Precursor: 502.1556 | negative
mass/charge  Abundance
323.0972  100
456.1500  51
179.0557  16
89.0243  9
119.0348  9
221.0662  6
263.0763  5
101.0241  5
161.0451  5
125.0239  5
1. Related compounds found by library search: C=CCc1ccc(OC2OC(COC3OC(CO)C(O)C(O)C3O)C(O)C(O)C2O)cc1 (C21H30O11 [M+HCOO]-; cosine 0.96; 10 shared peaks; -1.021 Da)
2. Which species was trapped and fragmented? [M+HCOO]-
3. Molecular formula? C20H27NO11
4. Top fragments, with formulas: 456.1500 C20H26NO11-; 323.0972 C12H19O10-; 263.0763 C10H15O8-; 221.0662 C8H13O7-; 179.0557 C6H11O6-; 119.0348 C4H7O4-; 101.0241 C4H5O3-; 89.0243 C3H5O3-
5. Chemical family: Carbohydrates and carbohydrate conjugates
6. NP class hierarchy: Amino acids and Peptides; Amino acid glycosides; Cyanogenic glycosides
7. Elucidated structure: OCC1OC(OCC2OC(OC(C#N)c3ccccc3)C(O)C(O)C2O)C(O)C(O)C1O
8. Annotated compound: amygdalin
9. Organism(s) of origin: Prunus armeniaca, Prunus persica, Prunus domestica, Prunus sibirica, among others
10. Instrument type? Orbitrap ID-X
11. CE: 20% (normalized)
